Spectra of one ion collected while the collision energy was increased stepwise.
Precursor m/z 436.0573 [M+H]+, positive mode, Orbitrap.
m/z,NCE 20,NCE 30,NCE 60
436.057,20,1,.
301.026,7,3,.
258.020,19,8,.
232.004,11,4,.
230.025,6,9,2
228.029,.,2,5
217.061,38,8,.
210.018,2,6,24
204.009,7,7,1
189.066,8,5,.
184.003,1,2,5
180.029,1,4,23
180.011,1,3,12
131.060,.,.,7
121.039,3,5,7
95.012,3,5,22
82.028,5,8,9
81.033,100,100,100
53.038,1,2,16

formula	C19H12F3N3O4S
smiles	O=C(c1cc(-c2ccco2)on1)N1CC(Oc2nc3c(C(F)(F)F)cccc3s2)C1
